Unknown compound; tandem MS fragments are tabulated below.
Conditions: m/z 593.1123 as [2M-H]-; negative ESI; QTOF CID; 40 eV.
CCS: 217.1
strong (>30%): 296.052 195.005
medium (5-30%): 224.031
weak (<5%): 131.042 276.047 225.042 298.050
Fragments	195.005 C5H5F2N2O2S-; 131.042 C5H5F2N2-
Formula	C9H13F2N3O4S
Rdbe	4
Groups	carboxylic acid; sulfonamide; pyrazole
Smiles	CC(C(=O)O)N(C)S(=O)(=O)c1cnn(CC(F)F)c1
